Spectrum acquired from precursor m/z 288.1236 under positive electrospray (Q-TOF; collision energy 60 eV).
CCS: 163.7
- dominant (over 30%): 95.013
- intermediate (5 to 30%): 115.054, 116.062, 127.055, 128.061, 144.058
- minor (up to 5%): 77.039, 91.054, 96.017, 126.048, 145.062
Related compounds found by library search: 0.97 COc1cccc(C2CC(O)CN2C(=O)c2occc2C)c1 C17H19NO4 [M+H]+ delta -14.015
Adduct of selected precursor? [M+H]+
Q: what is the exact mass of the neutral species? 287.1158
Deduce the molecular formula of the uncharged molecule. C16H17NO4
Fragment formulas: 144.058 C10H8O+, 127.055 C10H7+, 116.062 C9H8+, 115.054 C9H7+, 95.013 C5H3O2+
Characteristic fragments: 77.039 = phenyl
Write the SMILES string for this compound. COc1cccc(C2CC(O)CN2C(=O)c2ccoc2)c1
